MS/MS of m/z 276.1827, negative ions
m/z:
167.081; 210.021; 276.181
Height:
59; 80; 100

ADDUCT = [M-H]-
NEUTRAL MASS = 277.1903
CANDIDATE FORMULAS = C14H31NS2 (+0.7 ppm), C14H23N5O (-1.0 ppm), C13H27NO5 (+3.8 ppm)
FORMULA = C14H23N5O
PRECURSOR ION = C14H22N5O-
GROUPS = amide, tertiary amine, piperidine
SMILES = O=C(CN1CCC(c2ncn[nH]2)CC1)N1CCCCC1
INSTRUMENT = Orbitrap ID-X
COLLISION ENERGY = merged NCE 20/30/60
